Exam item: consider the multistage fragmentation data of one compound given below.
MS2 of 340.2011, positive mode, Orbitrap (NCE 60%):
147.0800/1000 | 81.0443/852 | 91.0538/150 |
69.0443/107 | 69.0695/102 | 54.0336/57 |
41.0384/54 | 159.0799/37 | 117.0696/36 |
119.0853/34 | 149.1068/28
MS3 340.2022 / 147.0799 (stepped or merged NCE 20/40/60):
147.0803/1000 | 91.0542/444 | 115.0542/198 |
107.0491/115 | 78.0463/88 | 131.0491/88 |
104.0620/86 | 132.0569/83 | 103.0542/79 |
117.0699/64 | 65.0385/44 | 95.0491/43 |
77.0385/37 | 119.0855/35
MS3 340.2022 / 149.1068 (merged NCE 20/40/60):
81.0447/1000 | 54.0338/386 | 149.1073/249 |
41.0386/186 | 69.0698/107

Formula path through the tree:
C20H26N3O2+, minus C10H15N3O gives C10H11O+
C20H26N3O2+, minus C11H13NO2 gives C9H13N2+
Adduct: [M+H]+
Formula: C20H25N3O2
Name: N-{[1-(cyclobutylmethyl)-1H-pyrazol-4-yl]methyl}-7-methoxy-2,3-dihydro-1H-indene-1-carboxamide
Smiles: COc1cccc2c1C(C(=O)NCc1cnn(CC3CCC3)c1)CC2
